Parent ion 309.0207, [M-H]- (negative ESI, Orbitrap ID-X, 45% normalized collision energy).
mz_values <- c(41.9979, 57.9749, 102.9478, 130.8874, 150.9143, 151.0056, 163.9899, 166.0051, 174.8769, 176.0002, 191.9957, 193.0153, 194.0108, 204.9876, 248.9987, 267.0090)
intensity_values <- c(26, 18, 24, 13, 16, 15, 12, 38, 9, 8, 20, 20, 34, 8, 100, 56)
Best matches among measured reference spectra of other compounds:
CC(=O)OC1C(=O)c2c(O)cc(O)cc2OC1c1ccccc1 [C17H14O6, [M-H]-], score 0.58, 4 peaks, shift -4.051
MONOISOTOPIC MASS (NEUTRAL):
310.0291
What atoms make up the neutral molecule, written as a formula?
C12H11ClN4O2S
Anything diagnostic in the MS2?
41.9979 = cyanate
Annotated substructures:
amide, thioether, benzene ring, aryl chloride
Assigned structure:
CSc1nc(=O)c(-c2cc(Cl)ccc2NC(C)=O)n[nH]1
